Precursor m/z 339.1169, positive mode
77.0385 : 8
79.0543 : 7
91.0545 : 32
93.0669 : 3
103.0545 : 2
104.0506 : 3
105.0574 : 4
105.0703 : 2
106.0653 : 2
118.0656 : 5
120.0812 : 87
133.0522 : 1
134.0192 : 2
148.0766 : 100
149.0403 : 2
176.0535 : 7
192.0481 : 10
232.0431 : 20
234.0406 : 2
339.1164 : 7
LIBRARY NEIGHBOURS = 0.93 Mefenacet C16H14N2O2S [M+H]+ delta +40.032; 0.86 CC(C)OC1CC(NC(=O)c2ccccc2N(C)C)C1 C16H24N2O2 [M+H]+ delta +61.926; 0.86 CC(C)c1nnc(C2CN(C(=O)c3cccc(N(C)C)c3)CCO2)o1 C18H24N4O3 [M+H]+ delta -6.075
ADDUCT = [M+H]+
CANDIDATE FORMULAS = C19H18N2O2S (+2.1 ppm), C11H22F4N2OS2 (-4.0 ppm), C14H24FO4PS (-6.1 ppm), C20H19O3P (+7.2 ppm); 80 CHNOPSFCl formulas within 10 ppm
FORMULA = C19H18N2O2S
GROUPS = amide; benzene ring; thiazole
SMILES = Cc1ccc(-c2csc(=O)n2CC(=O)N(C)c2ccccc2)cc1
INSTRUMENT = Bruker timsTOF Pro 2
COLLISION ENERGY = 20/40/60 eV combined
CCS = 182.8
